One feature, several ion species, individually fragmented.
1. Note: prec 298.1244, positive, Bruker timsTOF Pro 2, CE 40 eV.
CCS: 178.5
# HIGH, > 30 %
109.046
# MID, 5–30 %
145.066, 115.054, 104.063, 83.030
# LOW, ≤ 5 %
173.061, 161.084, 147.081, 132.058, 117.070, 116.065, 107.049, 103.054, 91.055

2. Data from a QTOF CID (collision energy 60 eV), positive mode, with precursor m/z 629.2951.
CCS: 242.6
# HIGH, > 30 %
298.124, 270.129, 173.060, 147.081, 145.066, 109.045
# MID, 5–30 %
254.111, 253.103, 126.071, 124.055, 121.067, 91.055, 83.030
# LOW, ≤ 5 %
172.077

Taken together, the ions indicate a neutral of 314.1437 from 298.1244 as [M+H-NH3]+, 314.1439 from 629.2951 as [2M+H]+.
FORMULA	C18H19FN2O2
FRAGMENTS	from the [M+H-NH3]+ precursor, 115.054 C9H7+; 109.046 C7H6F+; 107.049 C7H7O+; 104.063 C8H8+; 91.055 C7H7+
SMILES	COc1cccc2c1CCC2(N)C(=O)NCc1cccc(F)c1
